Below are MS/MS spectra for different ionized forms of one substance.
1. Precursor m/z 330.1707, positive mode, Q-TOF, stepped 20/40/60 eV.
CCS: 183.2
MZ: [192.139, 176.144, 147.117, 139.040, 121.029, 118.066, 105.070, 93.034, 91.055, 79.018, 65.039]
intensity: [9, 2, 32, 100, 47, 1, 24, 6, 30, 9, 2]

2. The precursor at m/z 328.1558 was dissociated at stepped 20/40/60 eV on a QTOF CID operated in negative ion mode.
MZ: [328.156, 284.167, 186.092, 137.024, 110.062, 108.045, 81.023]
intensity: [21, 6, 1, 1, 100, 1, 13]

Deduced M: 329.1634 from 330.1707 as [M+H]+; 329.1631 from 328.1558 as [M-H]-.
{"formula": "C19H23NO4", "fragments": "from the [M+H]+ precursor, 147.117 C11H15+, 139.040 C7H7O3+, 121.029 C7H5O2+, 91.055 C7H7+, 79.018 C5H3O+", "smiles": "CCC(C)C(C(=O)NCc1cc(C(=O)O)c(C)o1)c1ccccc1"}
